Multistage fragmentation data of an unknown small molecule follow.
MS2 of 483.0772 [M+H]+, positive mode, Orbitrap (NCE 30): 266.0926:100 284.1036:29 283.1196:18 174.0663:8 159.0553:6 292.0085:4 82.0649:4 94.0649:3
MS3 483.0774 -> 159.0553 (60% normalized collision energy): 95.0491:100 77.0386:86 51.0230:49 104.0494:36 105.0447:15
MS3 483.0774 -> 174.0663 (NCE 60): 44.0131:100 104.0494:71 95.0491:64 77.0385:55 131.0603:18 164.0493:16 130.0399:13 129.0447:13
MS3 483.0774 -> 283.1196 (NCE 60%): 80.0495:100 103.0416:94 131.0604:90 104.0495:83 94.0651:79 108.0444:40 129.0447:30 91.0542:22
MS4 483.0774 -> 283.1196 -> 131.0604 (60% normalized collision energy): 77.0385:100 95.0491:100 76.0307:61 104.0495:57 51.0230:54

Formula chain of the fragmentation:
C21H20BrN6O3+ -(C12H13BrN4O2)-> C9H7N2O+
C21H20BrN6O3+ -(C12H12BrN3O2)-> C9H8N3O+
C21H20BrN6O3+ -(C6H5BrN2O)-> C15H15N4O2+ -(C7H8N2O2)-> C8H7N2+
Q: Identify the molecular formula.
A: C21H19BrN6O3
Q: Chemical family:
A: Carboxylic acids and derivatives / Amino acids, peptides, and analogues
Q: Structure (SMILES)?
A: NC(=O)c1nn(CC(=O)N2C(C(=O)Nc3cccc(Br)n3)CC3CC32)c2ccccc12
Q: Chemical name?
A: Complement factor D-IN-1
